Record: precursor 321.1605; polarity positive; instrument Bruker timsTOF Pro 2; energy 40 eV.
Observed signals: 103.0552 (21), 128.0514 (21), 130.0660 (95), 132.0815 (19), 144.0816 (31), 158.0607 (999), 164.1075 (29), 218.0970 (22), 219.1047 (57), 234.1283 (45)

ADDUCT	[M+H]+
FORMULA	C20H20N2O2
NAME	2-methyl-3-(2-phenylmorpholine-4-carbonyl)-1H-indole
SMILES	[nH]1c(C)c(C(=O)N2CCOC(c3ccccc3)C2)c2ccccc12
